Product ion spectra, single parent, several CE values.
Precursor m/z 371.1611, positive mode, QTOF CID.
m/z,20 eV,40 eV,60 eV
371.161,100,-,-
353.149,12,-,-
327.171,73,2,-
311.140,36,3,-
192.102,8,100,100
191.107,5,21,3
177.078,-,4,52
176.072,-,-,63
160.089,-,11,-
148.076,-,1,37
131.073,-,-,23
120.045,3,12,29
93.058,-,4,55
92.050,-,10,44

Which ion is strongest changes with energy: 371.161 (C20H23N2O5+) at the low end, 192.102 (C11H14NO2+) at the high end.
Adduct	[M+H]+
Fragments	353.149 C20H21N2O4+, 327.171 C19H23N2O3+, 311.140 C18H19N2O3+, 192.102 C11H14NO2+, 191.107 C12H15O2+, 177.078 C10H11NO2+, 176.072 C10H10NO2+, 160.089 C11H12O+
Formula	C20H22N2O5
Smiles	COc1cc2c(cc1OC)C(CC(=O)O)N(C(=O)Cc1cccnc1)CC2
